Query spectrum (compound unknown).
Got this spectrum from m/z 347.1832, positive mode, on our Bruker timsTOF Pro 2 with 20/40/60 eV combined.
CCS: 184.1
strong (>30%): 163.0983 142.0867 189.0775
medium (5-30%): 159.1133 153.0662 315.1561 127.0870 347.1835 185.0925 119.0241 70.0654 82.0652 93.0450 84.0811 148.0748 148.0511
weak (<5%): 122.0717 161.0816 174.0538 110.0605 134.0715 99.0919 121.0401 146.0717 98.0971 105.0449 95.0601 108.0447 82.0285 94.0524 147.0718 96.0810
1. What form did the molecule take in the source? [M+H]+
2. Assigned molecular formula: C16H22N6O3
3. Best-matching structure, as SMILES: COC(=O)N1CCCC(NC(=O)Nc2cnc3c(c2)c(C)nn3C)C1
